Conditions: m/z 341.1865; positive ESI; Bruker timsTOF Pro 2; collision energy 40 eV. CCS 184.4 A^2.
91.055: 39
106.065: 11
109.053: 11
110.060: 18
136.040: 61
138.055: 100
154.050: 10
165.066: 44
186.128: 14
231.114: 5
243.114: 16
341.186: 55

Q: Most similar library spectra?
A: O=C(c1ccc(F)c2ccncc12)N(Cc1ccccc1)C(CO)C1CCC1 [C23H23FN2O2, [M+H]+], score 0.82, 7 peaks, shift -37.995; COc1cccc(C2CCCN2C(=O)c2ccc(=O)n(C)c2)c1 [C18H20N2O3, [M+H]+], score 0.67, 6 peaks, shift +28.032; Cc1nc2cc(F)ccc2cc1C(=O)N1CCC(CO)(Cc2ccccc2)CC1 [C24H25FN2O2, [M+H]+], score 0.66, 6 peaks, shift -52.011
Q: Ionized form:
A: [M+H]+
Q: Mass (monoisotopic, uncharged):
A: 340.1787
Q: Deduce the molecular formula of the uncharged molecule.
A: C20H24N2O3
Q: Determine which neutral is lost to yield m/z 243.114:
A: C6H10O
Q: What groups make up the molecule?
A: amide; alcohol; benzene ring; pyridine
Q: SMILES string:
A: Cn1cc(C(=O)N(Cc2ccccc2)CC2(O)CCCC2)ccc1=O
Q: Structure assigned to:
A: N-benzyl-N-[(1-hydroxycyclopentyl)methyl]-1-methyl-6-oxo-1,6-dihydropyridine-3-carboxamide
